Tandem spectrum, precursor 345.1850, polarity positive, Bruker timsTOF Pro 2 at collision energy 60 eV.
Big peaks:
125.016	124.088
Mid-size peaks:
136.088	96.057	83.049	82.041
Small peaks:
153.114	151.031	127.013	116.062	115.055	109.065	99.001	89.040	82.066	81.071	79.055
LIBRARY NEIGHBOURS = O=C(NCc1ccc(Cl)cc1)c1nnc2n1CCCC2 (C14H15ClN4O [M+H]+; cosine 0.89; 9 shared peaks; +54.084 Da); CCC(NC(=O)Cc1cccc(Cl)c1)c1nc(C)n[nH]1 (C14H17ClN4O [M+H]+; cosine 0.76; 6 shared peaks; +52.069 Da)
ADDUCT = [M+H]+
CANDIDATE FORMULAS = C13H29FN2O5S (-1.2 ppm), C19H25ClN4 (+2.8 ppm), C17H29FN2S2 (+6.1 ppm), C12H21F5N6 (+8.5 ppm), C13H24N6O5 (-9.0 ppm); 52 CHNOPSFCl formulas within 10 ppm
FORMULA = C19H25ClN4
FRAGMENTS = 151.031 C9H8Cl+; 125.016 C7H6Cl+; 124.088 C6H10N3+; 96.057 C4H6N3+; 89.040 C7H5+; 83.049 C3H5N3+; 82.041 C3H4N3+
SMILES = Clc1cccc(C(NCc2nnc3n2CCCC3)C2CCCC2)c1
